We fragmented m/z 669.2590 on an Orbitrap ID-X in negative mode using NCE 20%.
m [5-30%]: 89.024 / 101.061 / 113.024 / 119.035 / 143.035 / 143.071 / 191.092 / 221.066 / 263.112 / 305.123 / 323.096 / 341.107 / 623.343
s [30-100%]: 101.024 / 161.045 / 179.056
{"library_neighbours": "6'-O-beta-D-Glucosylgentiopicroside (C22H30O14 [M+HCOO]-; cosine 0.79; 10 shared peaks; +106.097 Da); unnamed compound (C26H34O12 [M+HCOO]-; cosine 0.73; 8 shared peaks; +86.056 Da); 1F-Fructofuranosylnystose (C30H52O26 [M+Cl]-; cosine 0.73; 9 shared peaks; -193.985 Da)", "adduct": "[M+HCOO]-", "formula": "C27H44O16"}
